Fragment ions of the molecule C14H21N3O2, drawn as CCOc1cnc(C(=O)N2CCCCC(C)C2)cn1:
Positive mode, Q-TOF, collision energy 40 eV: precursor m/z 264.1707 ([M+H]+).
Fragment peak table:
mz = { 68.013, 79.030, 95.024, 123.019, 123.056, 151.051 };
intensity = { 72, 44, 895, 522, 1000, 353 };
CCS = 161.0
